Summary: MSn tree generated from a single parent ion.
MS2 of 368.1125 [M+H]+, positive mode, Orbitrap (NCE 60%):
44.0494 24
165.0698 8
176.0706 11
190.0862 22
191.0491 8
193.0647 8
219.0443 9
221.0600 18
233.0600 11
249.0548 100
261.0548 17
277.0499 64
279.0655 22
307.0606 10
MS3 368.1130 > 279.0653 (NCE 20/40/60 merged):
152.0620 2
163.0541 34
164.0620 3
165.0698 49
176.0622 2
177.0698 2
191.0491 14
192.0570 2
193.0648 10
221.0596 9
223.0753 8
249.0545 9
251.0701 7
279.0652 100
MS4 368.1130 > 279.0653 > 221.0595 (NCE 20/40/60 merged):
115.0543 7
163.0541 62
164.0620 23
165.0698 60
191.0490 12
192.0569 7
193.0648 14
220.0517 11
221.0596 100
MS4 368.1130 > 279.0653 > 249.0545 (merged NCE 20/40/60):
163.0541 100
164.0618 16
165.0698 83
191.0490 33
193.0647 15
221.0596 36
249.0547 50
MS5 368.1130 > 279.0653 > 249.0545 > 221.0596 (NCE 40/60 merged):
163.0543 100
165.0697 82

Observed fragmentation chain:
C20H18NO6+ -(C3H7NO2)-> C17H11O4+ -(C2H2O2)-> C15H9O2+
C20H18NO6+ -(C3H7NO2)-> C17H11O4+ -(CH2O)-> C16H9O3+ -(CO)-> C15H9O2+
formula: C20H17NO6
class: Alkaloids and derivatives / Phthalide isoquinolines
smiles: CN1CCc2cc3c(cc2C1C1OC(=O)c2c1ccc1c2OCO1)OCO3
name: bicuculline
